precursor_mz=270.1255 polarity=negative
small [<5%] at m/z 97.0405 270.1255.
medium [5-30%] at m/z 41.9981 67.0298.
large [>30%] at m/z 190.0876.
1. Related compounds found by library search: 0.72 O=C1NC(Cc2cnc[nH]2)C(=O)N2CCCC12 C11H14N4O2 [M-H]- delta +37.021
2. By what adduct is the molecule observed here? [M-H]-
3. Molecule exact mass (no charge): 271.1321
4. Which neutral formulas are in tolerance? C10H20F3N3S (-0.8 ppm), C15H17N3O2 (+2.6 ppm), C12H21ClF3N (+4.8 ppm); 10 CHNOPSFCl formulas within 5 ppm
5. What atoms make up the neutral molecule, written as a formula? C15H17N3O2
6. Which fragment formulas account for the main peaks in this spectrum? 190.0876 C11H12NO2-, 67.0298 C3H3N2-, 41.9981 CNO-
7. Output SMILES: c1(C(=O)NCc2ccn[nH]2)ccc2c(c1)C(C)(C)CO2
8. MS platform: Orbitrap ID-X
9. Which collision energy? NCE 30
